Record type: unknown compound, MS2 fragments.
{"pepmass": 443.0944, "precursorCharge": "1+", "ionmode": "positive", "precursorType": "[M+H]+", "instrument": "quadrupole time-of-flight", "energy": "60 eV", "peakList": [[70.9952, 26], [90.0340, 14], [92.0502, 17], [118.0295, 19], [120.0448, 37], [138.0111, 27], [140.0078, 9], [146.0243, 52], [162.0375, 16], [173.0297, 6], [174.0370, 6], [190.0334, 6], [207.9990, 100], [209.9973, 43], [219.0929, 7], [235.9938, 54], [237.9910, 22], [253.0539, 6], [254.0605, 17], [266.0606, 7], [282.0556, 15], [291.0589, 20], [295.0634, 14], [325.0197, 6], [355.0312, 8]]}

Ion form [M+H]+; neutral M computed as 443.0944 - 1.0073 = 442.0871.
Tolerance 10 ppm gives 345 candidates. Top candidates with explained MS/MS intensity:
C13H19N10O2PS2 -0.1 ppm, 100%
C16H16F2N6O5S +0.1 ppm, 100%
C18H13F2N8O2P +0.9 ppm, 100%
C21H19ClN4O3S +1.1 ppm, 97%
Candidates C21H19ClN4O3S and C13H19N10O2PS2 explain the spectrum equally; C21H19ClN4O3S is correct (+1.1 ppm, RDBE 14).
So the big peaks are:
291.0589 C17H11N2OS+, loss of C4H9ClN2O2
235.9938 C11H7ClNOS+, loss of C10H13N3O2
207.9990 C10H7ClNS+, loss of C11H13N3O3
146.0243 C8H4NO2+, loss of C13H16ClN3OS
120.0448 C7H6NO+, loss of C14H14ClN3O2S
Conclusion: 3-[(3-{2-[2-(2-chlorophenyl)-1,3-thiazol-4-yl]acetamido}phenyl)formamido]propanamide, C21H19ClN4O3S, c1c(NC(=O)Cc2csc(-c3ccccc3Cl)n2)cccc1C(=O)NCCC(N)=O.
